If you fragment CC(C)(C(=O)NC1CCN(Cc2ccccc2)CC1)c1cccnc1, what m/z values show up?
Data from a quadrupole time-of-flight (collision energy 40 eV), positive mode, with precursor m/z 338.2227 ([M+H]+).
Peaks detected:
82.066   27 / 91.055   999 / 120.081   274 / 172.113   63 / 174.128   248 / 231.150   31 /
338.224   88
